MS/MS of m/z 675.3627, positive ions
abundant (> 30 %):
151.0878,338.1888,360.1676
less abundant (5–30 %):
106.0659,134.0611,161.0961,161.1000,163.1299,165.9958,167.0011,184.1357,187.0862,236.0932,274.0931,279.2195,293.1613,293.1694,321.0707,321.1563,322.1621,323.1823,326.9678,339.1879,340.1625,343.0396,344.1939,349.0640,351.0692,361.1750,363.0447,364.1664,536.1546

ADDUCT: [2M+H]+
NEUTRAL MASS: 337.1790
FORMULA: C20H23N3O2
PRECURSOR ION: C40H47N6O4+
NAME: 2-[({[1-(2-methylphenyl)cyclopropyl]methyl}carbamoyl)amino]-2-phenylacetamide
SMILES: C(NC(=O)NC(C(N)=O)c1ccccc1)C1(c2ccccc2C)CC1
INSTRUMENT: Bruker timsTOF Pro 2
COLLISION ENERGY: stepped 20/40/60 eV
CCS: 249.0
